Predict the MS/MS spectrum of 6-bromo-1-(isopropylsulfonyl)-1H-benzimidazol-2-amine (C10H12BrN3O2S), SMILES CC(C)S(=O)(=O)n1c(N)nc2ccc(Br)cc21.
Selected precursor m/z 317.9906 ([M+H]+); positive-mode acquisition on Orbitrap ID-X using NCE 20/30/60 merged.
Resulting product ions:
<pre>
[133.0635,79] (C7H7N3+)
[160.0871,4]
[175.1106,7]
[210.9744,3]
[211.9819,100] (C7H7BrN3+)
[254.0290,6]
[317.9912,12] (C10H13BrN3O2S+)
</pre>
